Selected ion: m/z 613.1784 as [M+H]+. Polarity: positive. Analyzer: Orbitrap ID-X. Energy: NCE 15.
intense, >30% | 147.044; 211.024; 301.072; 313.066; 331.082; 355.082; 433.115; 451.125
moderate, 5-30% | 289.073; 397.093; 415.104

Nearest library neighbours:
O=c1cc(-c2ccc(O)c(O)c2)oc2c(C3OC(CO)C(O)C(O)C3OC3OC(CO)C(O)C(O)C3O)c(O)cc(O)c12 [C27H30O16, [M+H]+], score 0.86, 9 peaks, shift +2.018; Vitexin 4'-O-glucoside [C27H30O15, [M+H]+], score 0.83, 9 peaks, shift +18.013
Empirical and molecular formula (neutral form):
C27H32O16
Which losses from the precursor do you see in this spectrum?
C6H10O5 (an anhydrohexose) to 451.125; C6H12O6 (a hexose) to 433.115
Putative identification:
Hydroxysafflor Yellow A
What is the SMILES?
O=C1C(=C(O)C=Cc2ccc(O)cc2)C(O)=C(C2OC(CO)C(O)C(O)C2O)C(=O)C1(O)C1OC(CO)C(O)C(O)C1O
